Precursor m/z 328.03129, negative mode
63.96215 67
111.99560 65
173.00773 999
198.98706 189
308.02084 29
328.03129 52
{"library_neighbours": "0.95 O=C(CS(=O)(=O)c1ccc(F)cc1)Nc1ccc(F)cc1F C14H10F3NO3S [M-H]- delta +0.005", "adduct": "[M-H]-", "candidate_formulas": "C12H11NO10 (+0.8 ppm), C16H12ClN3OS (-1.2 ppm), C13H15NO5S2 (-1.8 ppm), C8H15F4NO4S2 (+2.1 ppm), C7H11F4NO9 (+4.8 ppm); 45 CHNOPSFCl formulas within 5 ppm", "formula": "C16H12ClN3OS", "precursor_ion": "C16H11ClN3OS-", "fragments": "111.99560 C5H3ClN-", "smiles": "Cc1sc(NC(=O)c2cccnc2Cl)nc1-c1ccccc1", "instrument": "Orbitrap ID-X", "collision_energy": "NCE 30"}
